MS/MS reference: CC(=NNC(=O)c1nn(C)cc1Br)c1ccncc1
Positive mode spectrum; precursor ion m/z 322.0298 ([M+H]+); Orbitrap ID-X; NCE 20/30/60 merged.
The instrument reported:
51.023,0.02
78.034,0.12
79.041,0.14
80.037,0.06
80.049,0.06
92.049,0.03
93.057,0.15
106.065,0.13
107.060,0.15
108.068,0.07
119.060,0.19
134.071,0.04
137.071,0.31
185.966,0.04
186.950,0.96
204.961,0.32
305.003,0.02
322.030,1.00
